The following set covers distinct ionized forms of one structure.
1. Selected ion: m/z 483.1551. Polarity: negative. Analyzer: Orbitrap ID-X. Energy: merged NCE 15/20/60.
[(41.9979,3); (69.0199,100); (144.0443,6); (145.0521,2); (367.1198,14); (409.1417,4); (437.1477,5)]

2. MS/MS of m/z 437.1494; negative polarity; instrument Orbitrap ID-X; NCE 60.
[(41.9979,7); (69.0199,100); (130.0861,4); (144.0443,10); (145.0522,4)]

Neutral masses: 438.1569 from 483.1551 as [M+HCOO]-, 438.1567 from 437.1494 as [M-H]-.
Question: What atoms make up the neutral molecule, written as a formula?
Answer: C22H23ClN6O2
Question: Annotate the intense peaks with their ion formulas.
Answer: from the [M+HCOO]- precursor, 437.1477 C22H22ClN6O2-
Question: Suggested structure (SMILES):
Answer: COc1ccc2[nH]cc(CCNC(=O)CC(Cn3cnnn3)c3ccc(Cl)cc3)c2c1
Question: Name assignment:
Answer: 3-(4-chlorophenyl)-N-[2-(5-methoxy-1H-indol-3-yl)ethyl]-4-(1H-tetrazol-1-yl)butanamide
